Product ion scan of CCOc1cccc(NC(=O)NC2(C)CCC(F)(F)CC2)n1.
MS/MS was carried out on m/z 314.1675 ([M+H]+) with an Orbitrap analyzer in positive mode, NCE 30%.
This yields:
314.168=47 (C15H22F2N3O2+)
182.092=999 (C8H12N3O2+)
165.066=590 (C8H9N2O2+)
154.061=129 (C6H8N3O2+)
139.087=366 (C7H11N2O+)
137.034=204 (C6H5N2O2+)
113.076=32 (C7H10F+)
111.055=206 (C5H7N2O+)
